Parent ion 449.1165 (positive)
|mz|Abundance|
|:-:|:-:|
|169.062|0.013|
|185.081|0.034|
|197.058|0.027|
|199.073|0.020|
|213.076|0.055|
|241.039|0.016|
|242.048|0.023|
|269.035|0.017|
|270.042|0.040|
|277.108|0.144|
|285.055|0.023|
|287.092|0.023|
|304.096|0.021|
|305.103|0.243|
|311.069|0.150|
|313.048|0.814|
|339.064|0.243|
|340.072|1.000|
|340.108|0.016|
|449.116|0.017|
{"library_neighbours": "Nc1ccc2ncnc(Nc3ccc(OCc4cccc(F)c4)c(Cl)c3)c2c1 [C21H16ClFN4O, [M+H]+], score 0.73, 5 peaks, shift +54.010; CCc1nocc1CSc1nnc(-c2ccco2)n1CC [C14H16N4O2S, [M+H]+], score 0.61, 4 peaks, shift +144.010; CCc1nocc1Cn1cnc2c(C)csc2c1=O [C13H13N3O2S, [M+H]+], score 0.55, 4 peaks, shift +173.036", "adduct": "[M+H]+", "neutral_mass": "448.1102", "candidate_formulas": "C18H18F5N4O2P (+1.0 ppm), C19H23F2O8P (-1.4 ppm), C24H18ClFN4O2 (-2.2 ppm), C15H28O11S2 (+4.3 ppm), C24H17FN2O6 (+4.8 ppm); 163 CHNOPSFCl formulas within 5 ppm", "formula": "C24H18ClFN4O2", "smiles": "C=CC(=O)Nc1ccc2ncnc(Nc3ccc(OCc4cccc(F)c4)c(Cl)c3)c2c1", "name": "Allitinib", "instrument": "Orbitrap ID-X", "collision_energy": "45% (normalized)"}
